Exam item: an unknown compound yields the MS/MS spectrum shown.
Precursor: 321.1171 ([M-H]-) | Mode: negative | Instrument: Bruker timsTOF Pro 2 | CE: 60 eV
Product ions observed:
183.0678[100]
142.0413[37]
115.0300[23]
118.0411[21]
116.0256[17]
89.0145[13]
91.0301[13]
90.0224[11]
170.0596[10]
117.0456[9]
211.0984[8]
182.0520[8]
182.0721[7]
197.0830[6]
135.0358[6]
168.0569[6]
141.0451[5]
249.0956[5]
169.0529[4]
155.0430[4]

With [M-H]- as the ion type, we get M = 321.1171 + 1.0073 = 322.1244.
Taking C15H16F2N4O2 from the 53 candidates at 10 ppm (+0.8 ppm error, RDBE 9).
Identify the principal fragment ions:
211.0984 C12H11N4-, loss of C3H4F2O2
183.0678 C10H7N4-, loss of C5H8F2O2
117.0456 C7H5N2-, loss of C8H10F2N2O2
115.0300 C7H3N2-, loss of C8H12F2N2O2
91.0301 C5H3N2-, loss of C10H12F2N2O2
90.0224 C5H2N2-, loss of C10H13F2N2O2
89.0145 C5HN2-, loss of C10H14F2N2O2
Which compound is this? 2-{2-[1-(2,2-difluoroethyl)-1H-pyrazol-4-yl]ethenyl}-4-(propan-2-yl)pyrimidine-5-carboxylic acid, C15H16F2N4O2, SMILES CC(C)c1nc(C=Cc2cnn(CC(F)F)c2)ncc1C(=O)O.
